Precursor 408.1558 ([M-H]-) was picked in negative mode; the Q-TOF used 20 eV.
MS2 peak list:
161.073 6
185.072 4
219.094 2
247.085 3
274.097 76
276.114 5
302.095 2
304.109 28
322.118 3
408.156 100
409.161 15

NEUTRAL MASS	409.1638
PRECURSOR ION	C22H22N3O5-
FRAGMENTS	304.109 C18H14N3O2-, 276.114 C17H14N3O-, 274.097 C17H12N3O-
FORMULA	C22H23N3O5
RDBE	13
GROUPS	carboxylic acid, amide, methoxy, benzene ring, pyrazole
SMILES	COc1ccc(-c2nn(-c3ccccc3)cc2C(=O)N(C)CCC(=O)O)c(OC)c1
